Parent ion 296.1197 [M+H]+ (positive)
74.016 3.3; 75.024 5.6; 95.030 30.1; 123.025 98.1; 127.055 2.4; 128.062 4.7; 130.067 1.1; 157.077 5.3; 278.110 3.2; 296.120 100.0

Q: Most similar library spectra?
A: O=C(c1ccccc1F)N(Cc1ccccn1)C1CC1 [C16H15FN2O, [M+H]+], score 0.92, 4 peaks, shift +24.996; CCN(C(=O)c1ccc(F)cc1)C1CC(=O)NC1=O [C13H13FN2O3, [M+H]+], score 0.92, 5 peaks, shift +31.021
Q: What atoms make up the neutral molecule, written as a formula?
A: C17H14FN3O
Q: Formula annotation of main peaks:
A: 278.110 C17H13FN3+; 123.025 C7H4FO+; 95.030 C6H4F+
Q: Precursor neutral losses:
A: H2O (water) to 278.110
Q: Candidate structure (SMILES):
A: c1ccc(F)c(C(=O)Nc2c(C)n[nH]c2-c2ccccc2)c1
Q: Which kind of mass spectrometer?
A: Bruker timsTOF Pro 2
Q: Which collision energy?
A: 20/40/60 eV combined
Q: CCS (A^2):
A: 170.9
